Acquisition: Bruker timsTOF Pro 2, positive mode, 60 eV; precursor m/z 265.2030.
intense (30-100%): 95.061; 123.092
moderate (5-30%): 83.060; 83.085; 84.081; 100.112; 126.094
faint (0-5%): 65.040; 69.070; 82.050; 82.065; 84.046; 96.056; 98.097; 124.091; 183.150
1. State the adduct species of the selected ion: [M+H]+
2. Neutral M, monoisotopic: 264.1950
3. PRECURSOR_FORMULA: C14H25N4O+
4. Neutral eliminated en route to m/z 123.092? C7H14N2O
5. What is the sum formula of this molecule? C14H24N4O
6. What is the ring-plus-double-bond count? 5
7. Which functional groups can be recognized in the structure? urea; pyrrolidine; pyrazole
8. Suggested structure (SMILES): Cc1cnn(CCCNC(=O)N2CCC(C)(C)C2)c1
